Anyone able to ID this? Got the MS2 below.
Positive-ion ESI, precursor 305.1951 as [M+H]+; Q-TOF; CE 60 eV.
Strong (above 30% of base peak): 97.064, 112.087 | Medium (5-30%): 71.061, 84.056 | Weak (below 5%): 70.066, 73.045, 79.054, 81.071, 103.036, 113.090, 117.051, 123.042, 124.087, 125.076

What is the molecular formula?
C14H23F3N4
Substructures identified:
secondary amine; trifluoromethyl
Proposed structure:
CCc1nnc(CNC2CCCCC2CC(F)(F)F)n1C
